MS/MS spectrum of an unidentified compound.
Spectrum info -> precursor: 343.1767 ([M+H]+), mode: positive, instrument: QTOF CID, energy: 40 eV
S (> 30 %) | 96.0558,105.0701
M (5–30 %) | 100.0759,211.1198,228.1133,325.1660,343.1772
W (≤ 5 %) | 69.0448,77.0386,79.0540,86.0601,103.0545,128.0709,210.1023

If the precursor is [M+H]+, then M = 343.1767 - 1.0073 = 342.1694 Da.
Filtering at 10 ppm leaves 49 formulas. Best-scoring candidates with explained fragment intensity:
C18H22N4O3 +0.7 ppm, 99%
C15H23FN4O4 -2.7 ppm, 93%
C12H23N8O2P +3.7 ppm, 95%
C11H19FN10O2 +5.2 ppm, 97%
Of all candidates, C18H22N4O3 explains the product ions best (+0.7 ppm, RDBE 10).
Key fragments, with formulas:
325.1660 C18H21N4O2+, loss of water (H2O)
228.1133 C13H14N3O+, loss of C5H9NO2
211.1198 C9H15N4O2+, loss of C9H8O
128.0709 C6H10NO2+, loss of C12H13N3O
105.0701 C8H9+, loss of C10H14N4O3
103.0545 C8H7+, loss of C10H16N4O3
100.0759 C5H10NO+, loss of C13H13N3O2; methylene-morpholinium
96.0558 C4H6N3+, loss of C14H17NO3
86.0601 C4H8NO+, loss of C14H15N3O2
Final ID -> Cc1ccccc1CC(=O)Nc1ccn(CC(=O)N2CCOCC2)n1 | C18H22N4O3
